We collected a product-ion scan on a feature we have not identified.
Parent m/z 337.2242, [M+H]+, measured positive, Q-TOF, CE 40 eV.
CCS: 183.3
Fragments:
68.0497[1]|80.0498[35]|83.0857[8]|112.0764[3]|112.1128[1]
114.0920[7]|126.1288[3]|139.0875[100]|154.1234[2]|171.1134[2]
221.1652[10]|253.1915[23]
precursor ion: C17H29N4O3+
formula: C17H28N4O3
smiles: COC1CC(c2nnc(C)o2)N(CC(=O)N(C)C2CCCCC2)C1
